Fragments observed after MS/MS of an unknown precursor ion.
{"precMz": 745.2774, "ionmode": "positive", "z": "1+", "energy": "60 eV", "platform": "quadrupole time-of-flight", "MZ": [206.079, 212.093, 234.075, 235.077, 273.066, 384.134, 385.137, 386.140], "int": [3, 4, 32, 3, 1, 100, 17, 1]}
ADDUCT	[2M+Na]+
FORMULA	C18H20FN3O4
SMILES	Cc1ccc(-c2noc(CCC(=O)N3CCCC(C(=O)O)C3)n2)cc1F
